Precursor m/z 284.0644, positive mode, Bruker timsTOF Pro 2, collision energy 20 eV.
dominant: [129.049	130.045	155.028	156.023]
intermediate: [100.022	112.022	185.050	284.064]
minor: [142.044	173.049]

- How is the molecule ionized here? [M+H]+
- Give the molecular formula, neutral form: C10H13N5OS2
- Determine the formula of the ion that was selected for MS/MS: C10H14N5OS2+
- Propose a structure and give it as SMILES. CCc1nnc(NC(=O)NCc2cnc(C)s2)s1
